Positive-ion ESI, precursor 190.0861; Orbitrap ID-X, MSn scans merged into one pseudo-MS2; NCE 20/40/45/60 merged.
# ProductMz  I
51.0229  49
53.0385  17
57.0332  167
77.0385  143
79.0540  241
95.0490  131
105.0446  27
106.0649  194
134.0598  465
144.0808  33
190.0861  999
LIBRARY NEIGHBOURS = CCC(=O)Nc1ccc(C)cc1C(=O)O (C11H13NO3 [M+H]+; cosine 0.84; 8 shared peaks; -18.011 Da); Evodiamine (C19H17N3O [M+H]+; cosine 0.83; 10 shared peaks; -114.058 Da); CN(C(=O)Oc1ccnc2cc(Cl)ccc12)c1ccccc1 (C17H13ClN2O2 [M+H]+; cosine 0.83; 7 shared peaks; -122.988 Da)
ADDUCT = [M+H-H2O]+
CANDIDATE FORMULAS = C9H15F2NS (+0.3 ppm), C11H13NO3 (-0.7 ppm), C5H14N5O2P (+4.2 ppm); 4 CHNOPSFCl formulas within 5 ppm
FORMULA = C11H13NO3
FRAGMENTS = 134.0598 C8H8NO+, 106.0649 C7H8N+, 79.0540 C6H7+, 77.0385 C6H5+, 57.0332 C3H5O+
SMILES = CCC(=O)Nc1c(C)cccc1C(=O)O
